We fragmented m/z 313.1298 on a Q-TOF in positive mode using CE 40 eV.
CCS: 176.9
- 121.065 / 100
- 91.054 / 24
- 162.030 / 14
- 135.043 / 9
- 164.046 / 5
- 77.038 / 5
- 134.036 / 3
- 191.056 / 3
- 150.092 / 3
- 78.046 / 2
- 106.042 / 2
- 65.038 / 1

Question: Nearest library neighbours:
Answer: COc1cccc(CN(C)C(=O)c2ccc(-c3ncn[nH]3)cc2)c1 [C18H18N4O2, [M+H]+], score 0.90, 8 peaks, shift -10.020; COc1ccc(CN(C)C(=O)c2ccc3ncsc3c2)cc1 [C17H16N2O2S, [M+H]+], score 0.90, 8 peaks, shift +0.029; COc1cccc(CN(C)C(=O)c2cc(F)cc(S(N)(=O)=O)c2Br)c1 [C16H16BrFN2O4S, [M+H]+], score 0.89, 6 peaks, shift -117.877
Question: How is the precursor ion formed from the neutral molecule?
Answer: [M+H]+
Question: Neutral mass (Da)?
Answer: 312.1222
Question: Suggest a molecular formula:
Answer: C16H16N4O3
Question: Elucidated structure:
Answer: COc1cccc(CN(C)C(=O)c2cnc3[nH]c(=O)[nH]c3c2)c1
